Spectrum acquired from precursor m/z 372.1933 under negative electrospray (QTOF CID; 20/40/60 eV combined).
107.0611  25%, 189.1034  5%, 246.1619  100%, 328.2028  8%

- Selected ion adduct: [M-H]-
- Formula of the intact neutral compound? C20H27N3O4
- Precursor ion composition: C20H26N3O4-
- Can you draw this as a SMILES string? O=C(CN1CCCCCC1)Nc1cccc(NC(=O)C2(C(=O)O)CCC2)c1
